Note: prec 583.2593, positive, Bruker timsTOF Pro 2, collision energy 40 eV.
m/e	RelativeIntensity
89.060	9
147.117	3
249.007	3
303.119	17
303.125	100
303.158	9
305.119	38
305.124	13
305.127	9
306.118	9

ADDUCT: [2M+Na]+
FORMULA: C15H21ClN2O
GROUPS: amide, aniline nitrogen, benzene ring, aryl chloride
SMILES: Cc1cc(Cl)ccc1NC(C)C(=O)NC1CCCC1
